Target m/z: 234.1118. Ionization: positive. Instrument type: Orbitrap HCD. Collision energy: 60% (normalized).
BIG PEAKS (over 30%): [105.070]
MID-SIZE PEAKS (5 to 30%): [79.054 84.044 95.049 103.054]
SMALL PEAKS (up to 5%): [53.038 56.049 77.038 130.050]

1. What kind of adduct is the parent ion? [M+H]+
2. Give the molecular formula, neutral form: C13H15NO3
3. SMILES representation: CC(c1ccccc1)N1CC(C(=O)O)CC1=O
